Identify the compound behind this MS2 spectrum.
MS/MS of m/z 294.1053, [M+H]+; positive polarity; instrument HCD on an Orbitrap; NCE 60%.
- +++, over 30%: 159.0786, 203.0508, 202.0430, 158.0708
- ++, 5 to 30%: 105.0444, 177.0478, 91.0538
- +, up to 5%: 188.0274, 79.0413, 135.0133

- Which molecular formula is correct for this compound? C17H15N3S
- Which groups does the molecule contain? thioether, benzene ring, pyridine, pyrimidine
- Connectivity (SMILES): Cc1cc(SCc2ccccc2)nc(-c2cccnc2)n1
